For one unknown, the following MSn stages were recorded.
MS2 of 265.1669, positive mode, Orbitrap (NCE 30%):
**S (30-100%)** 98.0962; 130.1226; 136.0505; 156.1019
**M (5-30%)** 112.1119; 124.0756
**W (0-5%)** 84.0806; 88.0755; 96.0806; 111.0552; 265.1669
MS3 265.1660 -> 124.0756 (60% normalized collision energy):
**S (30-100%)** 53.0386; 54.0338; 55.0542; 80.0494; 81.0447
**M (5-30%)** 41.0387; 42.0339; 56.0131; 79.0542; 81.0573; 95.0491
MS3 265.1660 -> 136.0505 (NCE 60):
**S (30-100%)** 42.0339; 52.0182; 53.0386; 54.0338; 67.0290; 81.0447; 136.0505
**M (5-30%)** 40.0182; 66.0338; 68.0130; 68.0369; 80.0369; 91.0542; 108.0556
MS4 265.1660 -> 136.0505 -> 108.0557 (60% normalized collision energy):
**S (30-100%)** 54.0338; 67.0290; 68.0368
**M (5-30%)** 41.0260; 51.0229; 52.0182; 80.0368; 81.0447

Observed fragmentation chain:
C13H21N4O2+ -(C6H11N3O)-> C7H10NO+
C13H21N4O2+ -(C7H15NO)-> C6H6N3O+ -(CO)-> C5H6N3+
Adduct: [M+H]+
Formula: C13H20N4O2
Smiles: COC1(C)CCCN(C(=O)Nc2ccnnc2C)C1
